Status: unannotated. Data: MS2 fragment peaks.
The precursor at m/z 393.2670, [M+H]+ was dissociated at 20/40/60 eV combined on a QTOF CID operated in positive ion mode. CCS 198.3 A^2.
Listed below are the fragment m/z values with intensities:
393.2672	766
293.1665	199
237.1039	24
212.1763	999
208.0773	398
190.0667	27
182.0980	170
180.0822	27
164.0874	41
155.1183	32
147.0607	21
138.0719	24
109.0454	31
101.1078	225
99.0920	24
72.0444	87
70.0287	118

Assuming [M+H]+, subtracting the adduct gives 393.2670 - 1.0073 = 392.2597 Da for the neutral.
33 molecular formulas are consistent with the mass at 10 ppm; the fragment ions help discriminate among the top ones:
C21H33FN4O2 +2.5 ppm, 100%
C13H32N10O4 -2.7 ppm, 85%
C24H32N4O +5.4 ppm, 70%
C14H30F2N10O +6.4 ppm, 78%
C16H36N6O3S +7.0 ppm, 72%
C13H32N10O4 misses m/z 109.0454; C21H33FN4O2 gets it as C7H6F+.
The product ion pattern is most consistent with C21H33FN4O2 (mass error +2.5 ppm, RDBE 7).
So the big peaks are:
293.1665 C16H22FN2O2+, loss of C5H12N2
212.1763 C11H22N3O+, loss of C10H12FNO
208.0773 C11H11FNO2+, loss of C10H23N3
182.0980 C10H13FNO+, loss of C11H21N3O
164.0874 C10H11FN+, loss of C11H23N3O2
155.1183 C8H15N2O+, loss of C13H19FN2O
101.1078 C5H13N2+, loss of C16H21FN2O2
72.0444 C3H6NO+, loss of C18H28FN3O
70.0287 C3H4NO+, loss of C18H30FN3O
Each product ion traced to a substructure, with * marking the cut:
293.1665 *C(CNC(=O)N1CCOC(c2cccc(F)c2)C1)C(C)C
212.1763 *C(=O)NCC(C(C)C)N1CCN(C)CC1
208.0773 *C(=O)N1CCOC(c2cccc(F)c2)C1
182.0980 *N1CCOC(c2cccc(F)c2)C1
Top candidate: 2-(3-fluorophenyl)-N-[3-methyl-2-(4-methylpiperazin-1-yl)butyl]morpholine-4-carboxamide, C21H33FN4O2, SMILES O1CCN(C(=O)NCC(C(C)C)N2CCN(C)CC2)CC1c1cccc(F)c1
Stereochemistry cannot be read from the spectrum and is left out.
